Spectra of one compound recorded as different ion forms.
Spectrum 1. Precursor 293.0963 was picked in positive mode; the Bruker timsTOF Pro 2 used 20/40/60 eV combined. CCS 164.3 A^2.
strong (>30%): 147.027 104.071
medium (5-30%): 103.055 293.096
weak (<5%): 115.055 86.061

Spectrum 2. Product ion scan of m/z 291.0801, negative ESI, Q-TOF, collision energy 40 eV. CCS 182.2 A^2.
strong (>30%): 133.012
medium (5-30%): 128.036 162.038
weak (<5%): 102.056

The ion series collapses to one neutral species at 292.0890 from 293.0963 as [M+H]+; 292.0874 from 291.0801 as [M-H]-.
- Predicted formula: C14H16N2O3S
- Major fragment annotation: from the [M-H]- precursor, 162.038 C9H8NS-; 133.012 C8H5S-; 128.036 C5H6NO3-; 102.056 C4H8NO2-
- SMILES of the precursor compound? O=C(NCc1cc2ccccc2s1)NC1COCC1O
